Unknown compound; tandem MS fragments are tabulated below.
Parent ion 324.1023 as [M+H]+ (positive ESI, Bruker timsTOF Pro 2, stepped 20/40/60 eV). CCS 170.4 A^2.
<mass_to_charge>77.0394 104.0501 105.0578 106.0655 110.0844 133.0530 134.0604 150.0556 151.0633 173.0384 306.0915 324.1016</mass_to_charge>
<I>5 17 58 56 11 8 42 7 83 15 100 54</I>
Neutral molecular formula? C14H17N3O4S. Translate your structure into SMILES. n1c(S(=O)(=O)Nc2ccc(C)c(C(=O)O)c2)c[nH]c1C(C)C.
